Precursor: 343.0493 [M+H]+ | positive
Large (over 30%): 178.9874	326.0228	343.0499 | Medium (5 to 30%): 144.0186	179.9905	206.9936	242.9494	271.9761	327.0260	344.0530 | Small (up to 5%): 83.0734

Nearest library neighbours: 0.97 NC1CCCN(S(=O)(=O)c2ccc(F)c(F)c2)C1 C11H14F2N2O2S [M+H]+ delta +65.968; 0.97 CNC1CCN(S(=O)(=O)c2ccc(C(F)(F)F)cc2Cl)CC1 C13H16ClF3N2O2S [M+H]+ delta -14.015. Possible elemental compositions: C12H14ClF3N2O2S (+1.1 ppm), C8H13ClFN6O4P (+3.4 ppm), C18H9F3N2S (-5.4 ppm); 127 CHNOPSFCl formulas within 10 ppm. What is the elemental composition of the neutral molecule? C12H14ClF3N2O2S. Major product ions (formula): 326.0228 C12H12ClF3NO2S+; 242.9494 C7H3ClF3O2S+; 178.9874 C7H3ClF3+. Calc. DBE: 5. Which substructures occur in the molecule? primary amine; sulfonamide; benzene ring; piperidine; trifluoromethyl; aryl chloride. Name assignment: 1-[2-chloro-4-(trifluoromethyl)benzenesulfonyl]piperidin-4-amine. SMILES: NC1CCN(S(=O)(=O)c2ccc(C(F)(F)F)cc2Cl)CC1. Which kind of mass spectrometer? Bruker timsTOF Pro 2. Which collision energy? stepped 20/40/60 eV. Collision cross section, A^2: 173.1.
